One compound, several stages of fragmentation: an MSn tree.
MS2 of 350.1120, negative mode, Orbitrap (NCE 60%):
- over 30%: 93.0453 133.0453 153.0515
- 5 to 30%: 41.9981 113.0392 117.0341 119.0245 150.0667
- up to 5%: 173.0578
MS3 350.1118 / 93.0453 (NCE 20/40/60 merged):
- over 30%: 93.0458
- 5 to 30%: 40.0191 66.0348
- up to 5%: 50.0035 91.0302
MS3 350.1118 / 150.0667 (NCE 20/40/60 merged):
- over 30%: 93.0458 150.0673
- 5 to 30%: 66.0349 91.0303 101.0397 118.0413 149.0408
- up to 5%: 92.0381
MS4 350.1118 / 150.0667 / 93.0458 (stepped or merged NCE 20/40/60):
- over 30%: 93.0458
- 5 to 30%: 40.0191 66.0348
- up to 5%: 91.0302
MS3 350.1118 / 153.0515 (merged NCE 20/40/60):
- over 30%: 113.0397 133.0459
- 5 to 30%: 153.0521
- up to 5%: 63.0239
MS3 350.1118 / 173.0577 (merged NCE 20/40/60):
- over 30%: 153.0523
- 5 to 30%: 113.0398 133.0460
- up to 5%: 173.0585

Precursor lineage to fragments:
C17H15F3N3O2-, minus C12H10F3NO2 gives C5H5N2-
C17H15F3N3O2-, minus C10H7F3O gives C7H8N3O-, minus C2H3NO gives C5H5N2-
C17H15F3N3O2-, minus C8H8FN3O2 gives C9H7F2-
C17H15F3N3O2-, minus C8H7N3O2 gives C9H8F3-
1. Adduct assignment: [M-H]-
2. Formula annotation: C17H16F3N3O2
3. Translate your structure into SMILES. CNC(=O)c1ccc(NC(=O)C(C)c2ccc(C(F)(F)F)cc2)nc1
4. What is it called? N-methyl-6-{2-[4-(trifluoromethyl)phenyl]propanamido}pyridine-3-carboxamide
